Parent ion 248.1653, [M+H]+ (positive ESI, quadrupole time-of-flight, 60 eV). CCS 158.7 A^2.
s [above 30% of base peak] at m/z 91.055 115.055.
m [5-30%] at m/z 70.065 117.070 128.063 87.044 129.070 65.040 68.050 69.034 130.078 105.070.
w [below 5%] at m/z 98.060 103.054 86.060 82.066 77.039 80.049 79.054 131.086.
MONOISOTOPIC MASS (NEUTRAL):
247.1572
Deduce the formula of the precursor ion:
C15H22NO2+
Annotate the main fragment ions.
115.055 C9H7+, 91.055 C7H7+, 70.065 C4H8N+
Formula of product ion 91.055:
C7H7+
Interpret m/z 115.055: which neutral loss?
C6H15NO2
Which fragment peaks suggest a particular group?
91.055 = benzyl/tropylium, 70.065 = pyrrolinium (proline/pyrrolidine immonium)
What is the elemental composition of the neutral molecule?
C15H21NO2
What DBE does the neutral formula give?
6
Groups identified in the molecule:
carboxylic acid; tertiary amine; benzene ring; pyrrolidine
What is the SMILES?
O=C(O)CCCN1CCC(Cc2ccccc2)C1
